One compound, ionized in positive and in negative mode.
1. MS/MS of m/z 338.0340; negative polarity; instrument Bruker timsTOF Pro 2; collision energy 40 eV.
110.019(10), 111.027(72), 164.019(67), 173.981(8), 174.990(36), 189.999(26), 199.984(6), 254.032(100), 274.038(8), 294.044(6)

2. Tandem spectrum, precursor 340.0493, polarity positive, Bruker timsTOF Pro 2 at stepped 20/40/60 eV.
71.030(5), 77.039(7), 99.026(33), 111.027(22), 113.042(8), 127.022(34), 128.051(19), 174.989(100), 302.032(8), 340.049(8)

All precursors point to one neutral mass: 339.0413 from 338.0340 as [M-H]-; 339.0420 from 340.0493 as [M+H]+.
{"formula": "C12H15F2NO4S2", "fragments": "from the [M-H]- precursor, 274.038 C11H13FNO2S2-; 174.990 C6H7O2S2-; 164.019 C5H7FNO2S-; 111.027 C6H7S-; 110.019 C6H6S-", "smiles": "Cc1cc(C)c(S(=O)(=O)N2CCC(F)(F)C(C(=O)O)C2)s1"}
